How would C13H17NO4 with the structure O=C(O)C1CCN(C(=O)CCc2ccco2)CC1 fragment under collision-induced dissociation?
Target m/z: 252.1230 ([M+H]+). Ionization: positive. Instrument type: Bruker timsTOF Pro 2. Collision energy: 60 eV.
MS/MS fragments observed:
+ (up to 5%): [65.0395 [C5H5+]	67.0412 [C4H5N+]	84.0443 [C4H6NO+]]
++ (5 to 30%): [67.0545 [C5H7+]	77.0390 [C6H5+]	82.0650 [C5H8N+]	94.0658 [C6H8N+]	95.0485 [C6H7O+]	112.0753 [C6H10NO+]]
+++ (over 30%): [81.0338 [C5H5O+]	84.0810 [C5H10N+]]
